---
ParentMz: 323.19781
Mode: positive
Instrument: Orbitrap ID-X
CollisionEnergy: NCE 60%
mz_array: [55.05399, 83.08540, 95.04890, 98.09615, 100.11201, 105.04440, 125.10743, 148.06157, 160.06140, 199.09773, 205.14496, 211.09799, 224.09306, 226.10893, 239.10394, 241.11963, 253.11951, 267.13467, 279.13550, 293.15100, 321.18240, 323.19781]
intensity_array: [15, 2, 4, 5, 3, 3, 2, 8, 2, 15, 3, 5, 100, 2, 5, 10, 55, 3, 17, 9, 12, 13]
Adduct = [M+H]+
Formula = C18H22N6
Smiles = CC1CCN(c2nc(Nc3ccccc3)c3cnn(C)c3n2)CC1
